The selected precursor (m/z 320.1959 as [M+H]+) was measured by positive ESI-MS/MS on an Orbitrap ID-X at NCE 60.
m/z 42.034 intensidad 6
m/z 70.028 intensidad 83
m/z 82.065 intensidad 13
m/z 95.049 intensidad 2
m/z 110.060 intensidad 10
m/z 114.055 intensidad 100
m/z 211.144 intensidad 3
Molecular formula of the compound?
C17H25N3O3
Fragment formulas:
114.055 C5H8NO2+; 110.060 C6H8NO+; 82.065 C5H8N+; 70.028 C3H4NO+; 42.034 C2H4N+
Canonical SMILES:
Cc1cnccc1OCC1CCN(C(=O)N2CCOCC2)CC1
